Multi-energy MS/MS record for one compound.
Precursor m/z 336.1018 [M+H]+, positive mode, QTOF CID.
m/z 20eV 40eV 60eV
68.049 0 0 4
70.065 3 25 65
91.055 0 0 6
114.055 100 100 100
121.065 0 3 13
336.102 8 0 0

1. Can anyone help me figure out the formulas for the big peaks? 121.065 C8H9O+, 114.055 C5H8NO2+, 70.065 C4H8N+
2. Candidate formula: C15H17N3O4S
3. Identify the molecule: 3-[2-({5-[(3-methoxyphenyl)methyl]-1,3,4-oxadiazol-2-yl}sulfanyl)ethyl]-1,3-oxazolidin-2-one
4. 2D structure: COc1cccc(Cc2nnc(SCCN3CCOC3=O)o2)c1
